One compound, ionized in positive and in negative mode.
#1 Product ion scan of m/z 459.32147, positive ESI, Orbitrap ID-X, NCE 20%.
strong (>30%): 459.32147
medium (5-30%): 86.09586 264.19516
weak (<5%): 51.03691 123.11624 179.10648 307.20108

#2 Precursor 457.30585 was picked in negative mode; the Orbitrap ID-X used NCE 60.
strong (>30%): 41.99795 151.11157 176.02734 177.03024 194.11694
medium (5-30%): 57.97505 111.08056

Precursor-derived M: 458.3142 from 459.32147 as [M+H]+, 458.3131 from 457.30585 as [M-H]-.
{"formula": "C27H42N2O4", "fragments": "from the [M+H]+ precursor, 264.19516 C16H26NO2+; 123.11624 C9H15+; 86.09586 C5H12N+", "class": "Prenol lipids / Monoterpenoids", "smiles": "CC1(C)C2(C)CCC1(C(=O)NCCCCCNC(=O)C13CCC(C)(C(=O)C1)C3(C)C)CC2=O"}
